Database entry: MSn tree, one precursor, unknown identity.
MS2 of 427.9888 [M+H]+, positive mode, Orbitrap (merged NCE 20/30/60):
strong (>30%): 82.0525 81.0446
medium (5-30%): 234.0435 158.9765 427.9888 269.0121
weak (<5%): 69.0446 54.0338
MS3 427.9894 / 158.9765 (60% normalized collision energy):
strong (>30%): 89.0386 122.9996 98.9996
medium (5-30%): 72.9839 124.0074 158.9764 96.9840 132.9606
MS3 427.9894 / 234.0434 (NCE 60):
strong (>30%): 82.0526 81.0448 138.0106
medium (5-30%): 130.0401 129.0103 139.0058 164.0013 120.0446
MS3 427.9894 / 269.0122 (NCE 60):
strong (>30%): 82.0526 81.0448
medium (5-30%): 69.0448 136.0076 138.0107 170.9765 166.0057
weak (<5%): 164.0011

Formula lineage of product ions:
C18H14Cl4N3O+, minus C11H9Cl2N3O gives C7H5Cl2+
C18H14Cl4N3O+, minus C7H5Cl3 gives C11H9ClN3O+
C18H14Cl4N3O+, minus C7H5Cl2 gives C11H9Cl2N3O+
1. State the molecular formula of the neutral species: C18H13Cl4N3O
2. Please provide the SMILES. Clc1ccc(CON=C(Cn2ccnc2)c2ccc(Cl)cc2Cl)c(Cl)c1
3. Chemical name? oxiconazole
